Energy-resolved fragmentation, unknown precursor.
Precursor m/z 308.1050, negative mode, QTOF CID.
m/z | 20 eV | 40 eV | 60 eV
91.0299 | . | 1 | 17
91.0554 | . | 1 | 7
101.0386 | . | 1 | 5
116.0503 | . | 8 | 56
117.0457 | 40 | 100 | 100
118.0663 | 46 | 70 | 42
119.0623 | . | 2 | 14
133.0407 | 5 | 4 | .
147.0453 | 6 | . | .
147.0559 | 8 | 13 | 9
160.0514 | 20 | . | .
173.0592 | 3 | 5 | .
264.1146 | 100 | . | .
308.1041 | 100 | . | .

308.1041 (C17H14N3O3-) rules the low-energy spectrum, and 117.0457 (C7H5N2-) rules the high-energy one.
Q: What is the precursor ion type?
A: [M-H]-
Q: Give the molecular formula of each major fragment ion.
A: 264.1146 C16H14N3O-, 160.0514 C8H6N3O-, 147.0559 C8H7N2O-, 119.0623 C7H7N2-, 118.0663 C8H8N-, 117.0457 C7H5N2-, 116.0503 C8H6N-
Q: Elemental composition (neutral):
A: C17H15N3O3
Q: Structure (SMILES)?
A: O=C(NC(Cc1ccccc1)C(=O)O)c1ccc2nccn2c1
